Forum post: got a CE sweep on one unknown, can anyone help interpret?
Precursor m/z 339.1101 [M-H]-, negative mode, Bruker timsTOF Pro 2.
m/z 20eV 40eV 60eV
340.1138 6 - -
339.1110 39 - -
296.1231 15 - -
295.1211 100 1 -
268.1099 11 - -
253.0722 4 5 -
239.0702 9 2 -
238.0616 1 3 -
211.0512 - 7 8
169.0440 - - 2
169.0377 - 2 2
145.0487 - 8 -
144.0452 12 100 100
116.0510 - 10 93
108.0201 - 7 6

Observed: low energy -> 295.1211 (C16H15N4O2-) base peak; high energy -> 144.0452 (C9H6NO-) base peak.
Dominant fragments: 295.1211 C16H15N4O2-; 144.0452 C9H6NO-; 116.0510 C8H6N-. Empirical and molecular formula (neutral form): C17H16N4O4. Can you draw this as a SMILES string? CC(C)(C(=O)O)n1cc(NC(=O)c2cc(O)nc3ccccc23)cn1.
